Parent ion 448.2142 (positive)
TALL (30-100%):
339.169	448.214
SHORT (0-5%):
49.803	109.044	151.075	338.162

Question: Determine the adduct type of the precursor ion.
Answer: [M+H]+
Question: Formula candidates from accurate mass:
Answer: C25H26FN5O2 (-0.3 ppm), C14H35Cl2N9OS (+1.5 ppm), C22H35F2NO2S2 (-1.8 ppm), C16H35ClFN5O4S (-2.9 ppm), C17H30F5N5OS (-4.9 ppm); 67 CHNOPSFCl formulas within 5 ppm
Question: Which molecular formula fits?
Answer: C25H26FN5O2
Question: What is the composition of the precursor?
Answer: C25H27FN5O2+
Question: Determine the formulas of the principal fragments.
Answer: 339.169 C18H21N5O2+
Question: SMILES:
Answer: Cn1c(=O)[nH]c(=O)c2c1nc(N1CCC(Cc3ccccc3)CC1)n2Cc1ccccc1F
Question: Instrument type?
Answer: Orbitrap ID-X
Question: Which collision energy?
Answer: NCE 20
